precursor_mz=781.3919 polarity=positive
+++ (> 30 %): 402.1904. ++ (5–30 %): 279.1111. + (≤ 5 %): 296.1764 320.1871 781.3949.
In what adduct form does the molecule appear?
[2M+Na]+
What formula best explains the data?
C21H25N5O2
What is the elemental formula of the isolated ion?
C42H50N10NaO4+
SMILES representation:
Cc1ccc(-n2nc(C(=O)N(C)CCc3noc(C)n3)c3c2CCC3)c(C)c1
MS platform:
Bruker timsTOF Pro 2
CE:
20/40/60 eV combined
Collision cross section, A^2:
276.6
